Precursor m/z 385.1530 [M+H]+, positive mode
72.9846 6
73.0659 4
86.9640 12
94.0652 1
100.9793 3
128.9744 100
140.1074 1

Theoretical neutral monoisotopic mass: 384.1452
Possible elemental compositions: C18H25ClN2O5 (+1.4 ppm), C17H25F4O3P (-5.3 ppm), C13H22F6N2O4 (-6.9 ppm); 114 CHNOPSFCl formulas within 10 ppm
Formula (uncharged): C18H25ClN2O5
Ion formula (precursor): C18H26ClN2O5+
Annotate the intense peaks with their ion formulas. 128.9744 C5H2ClO2+; 100.9793 C4H2ClO+; 73.0659 C4H9O+; 72.9846 C3H2Cl+
Structure, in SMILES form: CCC(OC)C(=O)N1CCOC2(CCN(C(=O)c3ccoc3Cl)CC2)C1
Instrument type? Bruker timsTOF Pro 2
Collision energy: 60 eV
CCS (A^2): 184.2
